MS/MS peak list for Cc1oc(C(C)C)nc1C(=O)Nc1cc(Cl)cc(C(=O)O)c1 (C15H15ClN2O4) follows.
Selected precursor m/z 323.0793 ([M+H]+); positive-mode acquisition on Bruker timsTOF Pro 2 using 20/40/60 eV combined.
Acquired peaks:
68.014 24
82.066 132 C5H8N+
110.024 65 C5H4NO2+
110.060 54 C6H8NO+
124.076 67 C7H10NO+
126.011 29 C6H5ClN+
152.071 999 C8H10NO2+
154.006 131 C7H5ClNO+
170.082 38
